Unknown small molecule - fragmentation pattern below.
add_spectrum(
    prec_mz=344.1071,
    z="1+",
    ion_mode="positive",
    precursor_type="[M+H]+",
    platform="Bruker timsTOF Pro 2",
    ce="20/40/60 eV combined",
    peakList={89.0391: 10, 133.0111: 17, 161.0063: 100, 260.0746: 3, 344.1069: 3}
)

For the [M+H]+ case the neutral comes to 344.1071 - 1.0073 = 343.0998 Da.
Of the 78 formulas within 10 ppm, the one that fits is C17H17N3O3S (+2.2 ppm, RDBE 11).
Working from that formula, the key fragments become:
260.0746 C14H14NO2S+, loss of C3H4N2O
161.0063 C9H5OS+, loss of C8H13N3O2
133.0111 C8H5S+, loss of C9H13N3O3
Product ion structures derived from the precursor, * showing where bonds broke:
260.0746 *C1CC(OC)CN1C(=O)c1csc2ccccc12
161.0063 *C(=O)c1csc2ccccc12
133.0111 *c1csc2ccccc12
Annotation: COC1CC(c2nnc(C)o2)N(C(=O)c2csc3ccccc23)C1, C17H17N3O3S
